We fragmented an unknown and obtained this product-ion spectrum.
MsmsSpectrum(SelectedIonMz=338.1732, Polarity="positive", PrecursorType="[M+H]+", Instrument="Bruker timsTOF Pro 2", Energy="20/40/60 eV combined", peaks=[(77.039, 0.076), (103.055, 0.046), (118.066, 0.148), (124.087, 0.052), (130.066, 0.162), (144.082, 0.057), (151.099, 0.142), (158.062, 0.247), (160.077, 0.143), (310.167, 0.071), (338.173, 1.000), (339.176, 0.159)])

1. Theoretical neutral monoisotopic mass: 337.1651
2. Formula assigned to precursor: C17H20N7O+
3. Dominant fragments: 151.099 C7H11N4+; 124.087 C6H10N3+; 77.039 C6H5+
4. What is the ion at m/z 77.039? C6H5+
5. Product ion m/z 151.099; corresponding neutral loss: C10H9N3O
6. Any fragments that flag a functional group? 77.039 = phenyl
7. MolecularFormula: C17H19N7O
8. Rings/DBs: 12
9. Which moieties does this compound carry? amide, benzene ring
10. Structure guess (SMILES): CCc1nnc2n1CCN(C(=O)c1nnn(-c3ccccc3)c1C)C2
